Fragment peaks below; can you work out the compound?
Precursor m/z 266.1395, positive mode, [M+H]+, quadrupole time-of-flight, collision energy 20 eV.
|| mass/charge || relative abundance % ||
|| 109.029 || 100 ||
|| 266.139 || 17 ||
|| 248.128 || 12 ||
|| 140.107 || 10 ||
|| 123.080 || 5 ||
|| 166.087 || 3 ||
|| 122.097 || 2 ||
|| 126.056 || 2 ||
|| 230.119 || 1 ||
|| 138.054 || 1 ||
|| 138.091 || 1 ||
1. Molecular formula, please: C14H19NO4
2. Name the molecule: 3-[1-(3-methylfuran-2-carbonyl)piperidin-2-yl]propanoic acid
3. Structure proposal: Cc1ccoc1C(=O)N1CCCCC1CCC(=O)O
